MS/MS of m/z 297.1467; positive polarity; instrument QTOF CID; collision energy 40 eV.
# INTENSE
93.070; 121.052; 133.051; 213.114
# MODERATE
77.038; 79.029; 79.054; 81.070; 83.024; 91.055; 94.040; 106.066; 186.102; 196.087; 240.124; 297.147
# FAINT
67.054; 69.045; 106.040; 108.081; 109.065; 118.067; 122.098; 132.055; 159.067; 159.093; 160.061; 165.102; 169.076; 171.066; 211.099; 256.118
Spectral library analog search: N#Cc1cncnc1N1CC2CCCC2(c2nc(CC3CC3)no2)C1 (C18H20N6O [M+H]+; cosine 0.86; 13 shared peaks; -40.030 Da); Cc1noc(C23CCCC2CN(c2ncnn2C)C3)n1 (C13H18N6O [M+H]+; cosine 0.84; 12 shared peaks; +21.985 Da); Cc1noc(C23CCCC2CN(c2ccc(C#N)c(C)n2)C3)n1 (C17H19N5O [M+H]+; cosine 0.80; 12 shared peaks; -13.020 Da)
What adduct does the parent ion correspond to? [M+H]+
Formulas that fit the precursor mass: C12H25O6P (+1.9 ppm), C15H16N6O (+2.9 ppm), C10H16F4N6 (+7.3 ppm), C14H23F3OS (-9.3 ppm), C13H26Cl2N2O (-9.4 ppm); 31 CHNOPSFCl formulas within 10 ppm
Formula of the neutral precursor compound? C15H16N6O
Assigned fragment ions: 213.114 C12H13N4+; 196.087 C12H10N3+; 133.051 C6H5N4+; 121.052 C5H5N4+; 93.070 C7H9+; 91.055 C7H7+; 83.024 C3H3N2O+; 81.070 C6H9+
Substructures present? nitrile, pyrrolidine, pyrimidine
Structure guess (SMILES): Cc1noc(C23CCCC2CN(c2ncncc2C#N)C3)n1
